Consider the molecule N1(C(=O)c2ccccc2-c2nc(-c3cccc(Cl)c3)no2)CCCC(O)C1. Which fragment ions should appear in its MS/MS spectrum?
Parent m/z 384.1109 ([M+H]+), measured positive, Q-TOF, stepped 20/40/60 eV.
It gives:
102.0345;5% 104.0263;4% 111.0003;10% 130.0304;16% 283.0277;100% 384.1109;15%
CCS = 185.7
